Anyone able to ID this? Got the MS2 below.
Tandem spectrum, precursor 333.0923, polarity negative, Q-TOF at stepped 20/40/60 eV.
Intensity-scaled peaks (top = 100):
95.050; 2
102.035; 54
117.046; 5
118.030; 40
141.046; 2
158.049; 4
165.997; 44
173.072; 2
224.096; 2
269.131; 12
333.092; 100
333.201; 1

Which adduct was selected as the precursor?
[M-H]-
Exact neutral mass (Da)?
334.0987
Give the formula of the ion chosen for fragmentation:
C16H17N2O4S-
Which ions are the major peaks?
165.997 C7H4NO2S-, 118.030 C7H4NO-, 102.035 C7H4N-
Peak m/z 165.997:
C7H4NO2S-
The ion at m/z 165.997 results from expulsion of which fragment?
C9H13NO2
Top-ranked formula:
C16H18N2O4S
RDBE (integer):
9
functional_groups:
methoxy; nitrile; sulfonamide; benzene ring; furan
SMILES:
CCc1ccc(C(COC)NS(=O)(=O)c2ccc(C#N)cc2)o1
So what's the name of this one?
4-cyano-N-[1-(5-ethylfuran-2-yl)-2-methoxyethyl]benzene-1-sulfonamide
